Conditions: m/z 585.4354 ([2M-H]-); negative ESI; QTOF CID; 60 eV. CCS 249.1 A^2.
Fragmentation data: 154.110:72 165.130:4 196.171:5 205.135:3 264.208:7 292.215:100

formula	C15H27N5O
fragments	292.215 C15H26N5O-, 196.171 C12H22NO-, 165.130 C11H17O-, 154.110 C6H12N5-
smiles	CC(C)N(CCc1nn[nH]n1)C(=O)C1CCCCCCC1
